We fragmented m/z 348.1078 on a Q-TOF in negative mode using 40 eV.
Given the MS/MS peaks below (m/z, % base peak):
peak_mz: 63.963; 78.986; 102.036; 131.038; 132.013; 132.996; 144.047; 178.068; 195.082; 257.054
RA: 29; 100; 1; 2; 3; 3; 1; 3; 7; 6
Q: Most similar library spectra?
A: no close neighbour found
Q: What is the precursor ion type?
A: [M-H]-
Q: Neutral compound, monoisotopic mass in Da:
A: 349.1148
Q: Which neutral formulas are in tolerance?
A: C10H22ClF2N5O2S (0.0 ppm), C18H20FNO3S (+0.8 ppm), C13H16ClN9O (-4.5 ppm), C14H19F3N3O2P (-4.6 ppm), C10H25ClFN5OS2 (-6.4 ppm); 79 CHNOPSFCl formulas within 10 ppm
Q: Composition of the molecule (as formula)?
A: C18H20FNO3S
Q: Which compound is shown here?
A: N-[1-(2-fluorophenyl)-2-phenylethyl]-3-methanesulfonylpropanamide
Q: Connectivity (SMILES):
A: CS(=O)(=O)CCC(=O)NC(Cc1ccccc1)c1ccccc1F
